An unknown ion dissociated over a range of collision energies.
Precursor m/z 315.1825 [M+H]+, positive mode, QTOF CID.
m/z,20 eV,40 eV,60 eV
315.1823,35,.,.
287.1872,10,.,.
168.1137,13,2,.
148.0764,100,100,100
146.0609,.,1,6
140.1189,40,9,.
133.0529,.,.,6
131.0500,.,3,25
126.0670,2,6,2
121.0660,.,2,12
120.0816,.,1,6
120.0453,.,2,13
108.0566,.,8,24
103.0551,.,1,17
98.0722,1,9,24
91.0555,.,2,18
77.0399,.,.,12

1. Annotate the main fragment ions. 168.1137 C8H14N3O+; 148.0764 C9H10NO+; 140.1189 C7H14N3+; 131.0500 C9H7O+; 121.0660 C8H9O+; 120.0453 C7H6NO+; 108.0566 C5H6N3+; 103.0551 C8H7+
2. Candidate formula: C17H22N4O2
3. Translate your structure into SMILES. Cc1cc(NC(=O)C2NCCOc3ccccc32)nn1C(C)C
4. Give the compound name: N-[5-methyl-1-(propan-2-yl)-1H-pyrazol-3-yl]-2,3,4,5-tetrahydro-1,4-benzoxazepine-5-carboxamide
